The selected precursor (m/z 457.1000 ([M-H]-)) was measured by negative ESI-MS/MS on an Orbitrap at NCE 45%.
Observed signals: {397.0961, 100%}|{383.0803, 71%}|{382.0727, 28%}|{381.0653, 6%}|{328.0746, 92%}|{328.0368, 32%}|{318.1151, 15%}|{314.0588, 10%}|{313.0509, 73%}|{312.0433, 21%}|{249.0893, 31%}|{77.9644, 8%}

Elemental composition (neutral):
C21H22N4O4S2
Compound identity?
4-{[8-METHOXY-2-(THIOMORPHOLINE-4-CARBONYL)QUINOLIN-4-YL]AMINO}BENZENE-1-SULFONAMIDE
Give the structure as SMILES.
COc1cccc2c(Nc3ccc(S(N)(=O)=O)cc3)cc(C(=O)N3CCSCC3)nc12
